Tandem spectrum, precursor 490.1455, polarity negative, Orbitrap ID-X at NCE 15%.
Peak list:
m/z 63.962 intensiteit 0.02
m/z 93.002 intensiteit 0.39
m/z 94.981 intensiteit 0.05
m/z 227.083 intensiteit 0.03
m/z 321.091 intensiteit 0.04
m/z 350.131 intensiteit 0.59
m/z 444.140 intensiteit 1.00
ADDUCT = [M+HCOO]-
CANDIDATE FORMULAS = C22H24FN3O4S (+0.3 ppm), C20H26F2NO6P (+1.6 ppm), C17H25ClFN7O2S (+2.2 ppm), C12H25F2N9O3S2 (-3.8 ppm); 114 CHNOPSFCl formulas within 5 ppm
FORMULA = C22H24FN3O4S
PRECURSOR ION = C23H25FN3O6S-
SMILES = CCS(=O)(=O)N1CCCc2cc(NC(=O)C3CC(=O)N(c4ccc(F)cc4)C3)ccc21
